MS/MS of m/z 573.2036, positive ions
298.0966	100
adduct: [2M+Na]+
formula: C14H14FN3O2
instrument: Bruker timsTOF Pro 2
collision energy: 20 eV
ccs: 245.7
